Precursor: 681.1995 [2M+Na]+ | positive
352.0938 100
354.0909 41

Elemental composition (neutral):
C16H16ClN5O
Identify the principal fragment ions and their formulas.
352.0938 C16H16ClN5NaO+
Instrument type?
Bruker timsTOF Pro 2
Energy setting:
20 eV
Collision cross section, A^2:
264.1
